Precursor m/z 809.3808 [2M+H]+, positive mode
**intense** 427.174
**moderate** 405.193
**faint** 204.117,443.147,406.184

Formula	C23H24N4O3
Fragments	405.193 C23H25N4O3+
Smiles	CC(CNC(=O)c1ccccc1)c1noc(C2CCN(Cc3ccccc3)C2=O)n1
Instrument	Bruker timsTOF Pro 2
Collision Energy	40 eV
Ccs	271.6
